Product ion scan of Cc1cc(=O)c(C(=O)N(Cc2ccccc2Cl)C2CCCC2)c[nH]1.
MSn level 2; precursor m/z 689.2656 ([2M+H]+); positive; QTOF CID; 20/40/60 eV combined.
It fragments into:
low, below 5%: 210.106 234.068 135.056 | mid, 5-30%: 125.017 136.040 | high, above 30% of base peak: 345.137 277.074
Collision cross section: 254.8
